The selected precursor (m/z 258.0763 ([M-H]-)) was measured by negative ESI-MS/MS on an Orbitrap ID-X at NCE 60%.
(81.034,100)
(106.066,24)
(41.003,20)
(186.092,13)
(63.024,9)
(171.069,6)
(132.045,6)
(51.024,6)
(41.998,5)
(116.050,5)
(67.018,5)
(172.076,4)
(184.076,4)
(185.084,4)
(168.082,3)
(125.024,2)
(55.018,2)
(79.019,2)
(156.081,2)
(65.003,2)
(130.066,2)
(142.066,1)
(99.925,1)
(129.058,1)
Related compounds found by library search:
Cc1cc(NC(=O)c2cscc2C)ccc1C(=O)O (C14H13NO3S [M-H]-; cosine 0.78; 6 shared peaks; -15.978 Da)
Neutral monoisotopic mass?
259.0845
Candidate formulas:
C9H14ClN5O2 (-0.1 ppm), C8H14N5O3P (+0.6 ppm), C15H14FNS (+1.8 ppm), C12H15F2NOS (-2.6 ppm), C14H13NO4 (-3.4 ppm); 10 CHNOPSFCl formulas within 5 ppm
What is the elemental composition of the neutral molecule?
C14H13NO4
Groups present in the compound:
carboxylic acid, amide, benzene ring, furan
Proposed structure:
Cc1cccc(C(=O)O)c1NC(=O)c1ccoc1C
